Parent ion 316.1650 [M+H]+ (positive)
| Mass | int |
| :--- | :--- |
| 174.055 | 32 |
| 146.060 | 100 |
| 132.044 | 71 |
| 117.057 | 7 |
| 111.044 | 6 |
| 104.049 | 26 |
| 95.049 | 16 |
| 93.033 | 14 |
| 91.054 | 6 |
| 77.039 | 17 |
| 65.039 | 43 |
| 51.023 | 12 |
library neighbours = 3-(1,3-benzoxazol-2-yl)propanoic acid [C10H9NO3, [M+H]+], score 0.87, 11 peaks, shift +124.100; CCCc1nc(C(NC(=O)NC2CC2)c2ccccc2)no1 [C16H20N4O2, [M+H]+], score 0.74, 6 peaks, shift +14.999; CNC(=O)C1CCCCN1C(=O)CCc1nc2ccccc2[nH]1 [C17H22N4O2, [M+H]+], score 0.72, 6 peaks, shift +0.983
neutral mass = 315.1583
formula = C17H21N3O3
diagnostic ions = 77.039 = phenyl
smiles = CNC(=O)C1CCCCN1C(=O)CCc1nc2ccccc2o1
instrument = Orbitrap ID-X, MSn scans merged into one pseudo-MS2
collision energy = NCE 15/20/30/40/60 merged
